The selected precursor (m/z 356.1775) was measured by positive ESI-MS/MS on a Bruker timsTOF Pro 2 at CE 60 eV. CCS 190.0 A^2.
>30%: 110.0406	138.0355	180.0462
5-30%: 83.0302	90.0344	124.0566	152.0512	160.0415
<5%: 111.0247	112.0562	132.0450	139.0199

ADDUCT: [M+H]+
FORMULA: C20H22FN3O2
SMILES: c12ccccc1CCN2C(C)CNC(=O)c1ccc(F)c(NC(C)=O)c1
NAME: N-[2-(2,3-dihydro-1H-indol-1-yl)propyl]-3-acetamido-4-fluorobenzamide
